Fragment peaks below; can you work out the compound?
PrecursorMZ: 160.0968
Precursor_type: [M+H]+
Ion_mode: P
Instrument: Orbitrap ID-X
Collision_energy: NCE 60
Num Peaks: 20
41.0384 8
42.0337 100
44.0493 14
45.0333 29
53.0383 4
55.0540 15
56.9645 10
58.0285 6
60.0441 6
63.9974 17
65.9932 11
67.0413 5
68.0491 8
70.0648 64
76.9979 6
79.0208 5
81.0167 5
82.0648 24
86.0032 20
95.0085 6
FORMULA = C7H13NO3
SMILES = COC1(C)CN(CC(=O)O)C1
